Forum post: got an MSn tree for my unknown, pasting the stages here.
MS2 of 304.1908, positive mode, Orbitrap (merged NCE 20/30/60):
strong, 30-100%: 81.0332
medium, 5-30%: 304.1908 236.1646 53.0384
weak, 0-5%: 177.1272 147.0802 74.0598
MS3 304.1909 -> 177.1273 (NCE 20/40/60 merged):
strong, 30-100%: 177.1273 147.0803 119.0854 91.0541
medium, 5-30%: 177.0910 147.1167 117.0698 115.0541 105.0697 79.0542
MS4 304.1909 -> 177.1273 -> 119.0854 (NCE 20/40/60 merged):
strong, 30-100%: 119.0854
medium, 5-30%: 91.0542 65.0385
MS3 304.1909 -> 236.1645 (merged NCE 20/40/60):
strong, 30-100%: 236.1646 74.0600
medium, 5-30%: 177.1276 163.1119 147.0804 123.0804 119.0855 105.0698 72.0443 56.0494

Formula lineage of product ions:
C18H26NO3+ -(C6H9NO2)-> C12H17O+ -(C3H6O)-> C9H11+
C18H26NO3+ -(C4H4O)-> C14H22NO2+
ADDUCT: [M+H]+
FORMULA: C18H25NO3
SMILES: Cc1ccc(C(C)C)c(OCC(O)CNCc2ccco2)c1
NAME: 1-[(2-furylmethyl)amino]-3-(2-isopropyl-5-methylphenoxy)-2-propanol
